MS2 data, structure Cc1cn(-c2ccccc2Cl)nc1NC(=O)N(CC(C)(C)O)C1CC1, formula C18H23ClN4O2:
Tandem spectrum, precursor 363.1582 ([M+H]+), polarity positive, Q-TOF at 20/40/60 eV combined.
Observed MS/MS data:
S (30-100%): m/z 112.113 [C7H14N+] / 208.065 [C10H11ClN3+] / 234.044 [C11H9ClN3O+] / 345.148 [C18H22ClN4O+] / 363.159 [C18H24ClN4O2+]
M (5-30%): m/z 130.066 / 130.123 [C7H16NO+] / 155.062
W (0-5%): m/z 95.086 [C7H11+] / 131.074 / 138.012 / 164.027 / 191.038 [C10H8ClN2+] / 199.075 / 206.049 [C10H9ClN3+]
